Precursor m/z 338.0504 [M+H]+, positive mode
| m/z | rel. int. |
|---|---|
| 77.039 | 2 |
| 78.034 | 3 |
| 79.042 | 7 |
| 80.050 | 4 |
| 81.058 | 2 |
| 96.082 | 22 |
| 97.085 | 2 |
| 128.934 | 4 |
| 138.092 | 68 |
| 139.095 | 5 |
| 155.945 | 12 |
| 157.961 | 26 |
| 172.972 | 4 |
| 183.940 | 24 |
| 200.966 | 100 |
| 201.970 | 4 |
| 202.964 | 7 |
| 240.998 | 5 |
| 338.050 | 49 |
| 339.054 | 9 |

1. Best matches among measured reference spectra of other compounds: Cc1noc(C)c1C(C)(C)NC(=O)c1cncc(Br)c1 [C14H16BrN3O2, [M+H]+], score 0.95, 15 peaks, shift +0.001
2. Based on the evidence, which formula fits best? C14H16BrN3O2
3. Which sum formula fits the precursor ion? C14H17BrN3O2+
4. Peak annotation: 240.998 C9H10BrN2O+; 200.966 C6H6BrN2O+; 183.940 C6H3BrNO+; 157.961 C5H5BrN+; 155.945 C5H3BrN+; 138.092 C8H12NO+; 96.082 C6H10N+; 79.042 C5H5N+
5. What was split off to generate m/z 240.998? C5H7NO
6. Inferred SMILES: Cc1noc(C)c1C(C)(C)NC(=O)c1ccncc1Br
7. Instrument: Bruker timsTOF Pro 2
8. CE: stepped 20/40/60 eV
9. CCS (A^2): 168.8
